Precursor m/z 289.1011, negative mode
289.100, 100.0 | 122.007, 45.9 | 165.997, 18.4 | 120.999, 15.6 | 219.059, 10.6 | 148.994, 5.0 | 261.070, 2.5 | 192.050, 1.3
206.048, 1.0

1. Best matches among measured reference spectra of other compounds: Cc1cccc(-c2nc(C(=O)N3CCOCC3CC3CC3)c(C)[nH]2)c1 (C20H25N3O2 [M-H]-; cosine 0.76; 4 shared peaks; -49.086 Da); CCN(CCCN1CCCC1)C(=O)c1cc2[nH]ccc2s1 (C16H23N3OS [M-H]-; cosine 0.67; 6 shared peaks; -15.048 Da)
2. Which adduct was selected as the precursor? [M-H]-
3. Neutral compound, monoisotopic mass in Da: 290.1089
4. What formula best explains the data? C15H18N2O2S
5. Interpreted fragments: 219.059 C11H11N2OS-; 122.007 C6H4NS-; 120.999 C6H3NS-
6. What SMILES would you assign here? CC1CN(C(=O)c2cc3sccc3[nH]2)CC2(CCC2)O1
7. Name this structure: 6-methyl-8-{4H-thieno[3,2-b]pyrrole-5-carbonyl}-5-oxa-8-azaspiro[3.5]nonane
8. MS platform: Bruker timsTOF Pro 2
9. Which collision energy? stepped 20/40/60 eV
10. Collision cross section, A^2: 180.1
